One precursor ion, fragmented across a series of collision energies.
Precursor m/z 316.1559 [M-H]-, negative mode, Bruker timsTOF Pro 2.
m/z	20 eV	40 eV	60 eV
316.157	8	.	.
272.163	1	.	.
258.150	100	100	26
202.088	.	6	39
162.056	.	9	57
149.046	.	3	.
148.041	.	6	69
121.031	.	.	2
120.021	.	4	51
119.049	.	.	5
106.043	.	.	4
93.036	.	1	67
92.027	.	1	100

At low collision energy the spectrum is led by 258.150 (C16H20NO2-); at high energy, 92.027 (C6H4O-) takes over.
{"fragments": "258.150 C16H20NO2-, 202.088 C12H12NO2-, 162.056 C9H8NO2-, 148.041 C8H6NO2-, 120.021 C7H4O2-, 93.036 C6H5O-, 92.027 C6H4O-", "formula": "C18H23NO4", "smiles": "CC=CCC1CCCN(C(=O)c2ccc(OCC(=O)O)cc2)C1"}
